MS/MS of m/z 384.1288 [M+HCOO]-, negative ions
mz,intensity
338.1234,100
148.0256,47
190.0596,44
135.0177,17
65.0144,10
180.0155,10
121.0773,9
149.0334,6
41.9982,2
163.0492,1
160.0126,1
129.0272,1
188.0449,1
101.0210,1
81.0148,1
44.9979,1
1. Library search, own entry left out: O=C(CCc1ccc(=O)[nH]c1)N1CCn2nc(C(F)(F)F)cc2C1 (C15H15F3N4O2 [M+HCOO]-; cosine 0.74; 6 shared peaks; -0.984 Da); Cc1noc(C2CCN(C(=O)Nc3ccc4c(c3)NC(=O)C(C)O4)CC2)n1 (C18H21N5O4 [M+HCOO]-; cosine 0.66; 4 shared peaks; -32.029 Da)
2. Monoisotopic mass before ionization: 339.1307
3. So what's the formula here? C15H16F3N5O
4. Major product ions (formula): 338.1234 C15H15F3N5O-, 190.0596 C7H7F3N3-, 135.0177 C4H2F3N2-, 121.0773 C7H9N2-, 65.0144 C3HN2-
5. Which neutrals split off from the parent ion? CH2O2 (formic acid from the adduct) to 338.1234
6. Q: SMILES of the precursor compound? Cc1cc(NC(=O)N2CCn3nc(C(F)(F)F)cc3C2)cc(C)n1
7. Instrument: Orbitrap ID-X
8. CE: merged NCE 15/20/60
